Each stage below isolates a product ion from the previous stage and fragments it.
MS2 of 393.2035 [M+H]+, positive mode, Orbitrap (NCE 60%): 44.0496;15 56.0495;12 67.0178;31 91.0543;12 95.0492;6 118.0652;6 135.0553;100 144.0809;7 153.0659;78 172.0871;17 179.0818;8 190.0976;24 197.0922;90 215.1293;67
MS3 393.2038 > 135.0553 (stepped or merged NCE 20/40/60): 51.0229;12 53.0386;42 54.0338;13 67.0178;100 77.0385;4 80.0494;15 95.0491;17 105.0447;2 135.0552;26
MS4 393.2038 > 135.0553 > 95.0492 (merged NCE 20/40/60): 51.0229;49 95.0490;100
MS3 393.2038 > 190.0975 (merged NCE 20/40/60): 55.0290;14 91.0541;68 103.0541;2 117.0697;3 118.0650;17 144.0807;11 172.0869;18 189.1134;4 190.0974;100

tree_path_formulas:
C21H25N6O2+ -(C14H18N4O)-> C7H7N2O+ -(CN2)-> C6H7O+
C21H25N6O2+ -(C11H13N3O)-> C10H12N3O+
Q: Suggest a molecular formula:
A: C21H24N6O2
Q: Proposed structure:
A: CC1Cc2c(C(=O)N3CCn4c(Cc5ccccc5)nnc4C3)n[nH]c2C(C)O1
